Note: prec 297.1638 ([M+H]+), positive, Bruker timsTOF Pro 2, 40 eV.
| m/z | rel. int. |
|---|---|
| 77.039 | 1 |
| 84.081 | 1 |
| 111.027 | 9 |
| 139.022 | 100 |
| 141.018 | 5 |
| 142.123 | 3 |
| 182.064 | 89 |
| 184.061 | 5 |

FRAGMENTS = 182.064 C9H12NOS+, 139.022 C7H7OS+, 111.027 C6H7S+
FORMULA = C15H24N2O2S
RDBE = 5
SMILES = COC1CCN(CCNC(=O)c2cc(C)sc2C)CC1
